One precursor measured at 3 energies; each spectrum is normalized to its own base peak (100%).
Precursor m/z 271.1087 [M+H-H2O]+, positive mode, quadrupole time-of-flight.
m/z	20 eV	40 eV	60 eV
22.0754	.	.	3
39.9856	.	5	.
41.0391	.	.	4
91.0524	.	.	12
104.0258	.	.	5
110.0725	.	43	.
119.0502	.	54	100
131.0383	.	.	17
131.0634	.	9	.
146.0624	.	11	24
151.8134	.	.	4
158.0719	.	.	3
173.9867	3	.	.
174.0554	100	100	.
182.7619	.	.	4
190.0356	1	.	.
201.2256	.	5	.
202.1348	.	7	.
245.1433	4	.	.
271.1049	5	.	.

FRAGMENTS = 174.0554 C10H8NO2+; 146.0624 C9H8NO+; 131.0383 C8H5NO+
FORMULA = C15H16N2O4
SMILES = COc1ccc2[nH]c(C(=O)NC3CC(C(=O)O)C3)cc2c1
